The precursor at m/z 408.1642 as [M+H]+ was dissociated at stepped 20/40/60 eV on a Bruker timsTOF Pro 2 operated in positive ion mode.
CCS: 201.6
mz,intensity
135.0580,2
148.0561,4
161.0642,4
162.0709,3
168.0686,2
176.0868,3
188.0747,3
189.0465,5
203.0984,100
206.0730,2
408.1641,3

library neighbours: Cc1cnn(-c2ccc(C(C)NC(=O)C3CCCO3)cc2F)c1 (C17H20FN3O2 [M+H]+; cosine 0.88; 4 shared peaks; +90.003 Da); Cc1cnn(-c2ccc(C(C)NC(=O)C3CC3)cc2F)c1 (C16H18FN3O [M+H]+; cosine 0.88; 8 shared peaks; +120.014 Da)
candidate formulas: C16H24ClF6N3 (+1.5 ppm), C21H24ClF2N3O (-1.7 ppm), C22H19F2N5O (+2.8 ppm), C12H31FN5O3PS2 (-5.1 ppm); 128 CHNOPSFCl formulas within 10 ppm
formula: C22H19F2N5O
smiles: Cc1cnn(-c2ccc(C(C)NC(=O)c3c[nH]nc3-c3ccccc3F)cc2F)c1
